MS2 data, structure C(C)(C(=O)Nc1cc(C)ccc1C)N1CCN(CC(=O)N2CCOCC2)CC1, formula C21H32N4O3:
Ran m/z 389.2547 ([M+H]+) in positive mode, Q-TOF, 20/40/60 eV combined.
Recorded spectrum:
82.0664 6 C5H8N+,
97.0771 8 C5H9N2+,
98.0851 11 C5H10N2+,
100.0767 3 C5H10NO+,
111.0926 2 C6H11N2+,
112.1005 13 C6H12N2+,
125.1083 40 C7H13N2+,
211.1323 3,
240.1716 77 C12H22N3O2+,
274.1922 12 C16H24N3O+,
389.2567 100 C21H33N4O3+
CCS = 202.8
